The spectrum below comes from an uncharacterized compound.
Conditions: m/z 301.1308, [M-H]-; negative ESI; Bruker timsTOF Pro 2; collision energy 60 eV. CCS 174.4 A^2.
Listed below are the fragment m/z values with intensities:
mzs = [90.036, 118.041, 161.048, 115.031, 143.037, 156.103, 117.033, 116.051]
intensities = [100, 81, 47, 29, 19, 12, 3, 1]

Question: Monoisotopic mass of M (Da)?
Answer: 302.1379
Question: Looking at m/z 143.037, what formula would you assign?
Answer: C7H3N4-
Question: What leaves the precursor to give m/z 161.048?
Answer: C8H12O2
Question: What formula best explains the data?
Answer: C15H18N4O3
Question: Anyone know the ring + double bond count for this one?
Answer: 9
Question: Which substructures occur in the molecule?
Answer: carboxylic acid, amide, benzene ring
Question: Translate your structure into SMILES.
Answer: CC1(NC(=O)c2ccc3[nH]nnc3c2)CCCCC1C(=O)O
